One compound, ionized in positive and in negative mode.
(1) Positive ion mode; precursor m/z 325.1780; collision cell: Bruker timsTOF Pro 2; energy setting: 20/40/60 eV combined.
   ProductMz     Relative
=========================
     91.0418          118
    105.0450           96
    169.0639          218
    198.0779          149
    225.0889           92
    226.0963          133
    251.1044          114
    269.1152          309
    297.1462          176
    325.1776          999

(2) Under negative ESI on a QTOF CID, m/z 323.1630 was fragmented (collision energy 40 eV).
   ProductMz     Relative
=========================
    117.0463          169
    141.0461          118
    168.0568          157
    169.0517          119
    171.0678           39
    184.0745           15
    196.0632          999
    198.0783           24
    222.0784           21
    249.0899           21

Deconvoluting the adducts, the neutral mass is 324.1707 from 325.1780 as [M+H]+, 324.1703 from 323.1630 as [M-H]-.
1. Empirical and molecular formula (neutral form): C17H20N6O
2. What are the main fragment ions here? from the [M-H]- precursor, 196.0632 C10H6N5-
3. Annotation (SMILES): CCOC1(CNc2ccc3nnc(-c4ccncc4)n3n2)CCC1
